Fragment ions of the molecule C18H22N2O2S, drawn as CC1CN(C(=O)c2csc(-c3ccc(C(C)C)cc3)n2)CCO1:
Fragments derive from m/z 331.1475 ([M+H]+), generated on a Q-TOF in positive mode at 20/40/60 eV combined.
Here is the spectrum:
m/e & rel_int & label \\
116.0514 & 4 &  \\
130.0658 & 12 &  \\
160.0231 & 14 & C9H6NS+ \\
202.0695 & 33 & C12H12NS+ \\
230.0648 & 100 & C13H12NOS+ \\
248.0754 & 7 &  \\
273.1065 & 14 & C15H17N2OS+ \\
331.1484 & 81 & C18H23N2O2S+ \\
CCS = 184.4
